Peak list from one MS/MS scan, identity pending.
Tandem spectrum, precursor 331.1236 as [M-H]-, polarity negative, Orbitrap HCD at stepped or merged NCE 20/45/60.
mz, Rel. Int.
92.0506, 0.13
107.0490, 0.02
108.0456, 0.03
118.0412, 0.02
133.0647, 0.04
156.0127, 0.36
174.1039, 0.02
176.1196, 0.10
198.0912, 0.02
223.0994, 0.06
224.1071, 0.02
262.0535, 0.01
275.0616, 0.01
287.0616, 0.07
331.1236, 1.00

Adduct [M-H]- -> M = 331.1236 + 1.0073 = 332.1309 Da
The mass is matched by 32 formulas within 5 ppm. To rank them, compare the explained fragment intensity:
C16H20N4O2S +0.5 ppm, 100%
C14H14F2N8 -0.2 ppm, 96%
C13H21FN4O3S -2.9 ppm, 92%
C11H15F3N8O -3.7 ppm, 90%
C8H22ClFN8OS -0.3 ppm, 69%
Fragment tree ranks C16H20N4O2S first (+0.5 ppm, RDBE 9).
Annotated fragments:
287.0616 C13H11N4O2S-, loss of C3H8
176.1196 C10H14N3-, loss of C6H5NO2S
156.0127 C6H6NO2S-, loss of C10H13N3
133.0647 C7H7N3-, loss of C9H12NO2S
92.0506 C6H6N-, loss of C10H13N3O2S
Annotated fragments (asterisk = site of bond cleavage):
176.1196 *Nc1ccc(N2CCCCC2)nc1
156.0127 *S(=O)(=O)c1ccc(C)nc1
92.0506 *c1ccc(C)nc1
The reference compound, Cc1ccc(S(=O)(=O)Nc2ccc(N3CCCCC3)nc2)cn1, has the formula C16H20N4O2S.
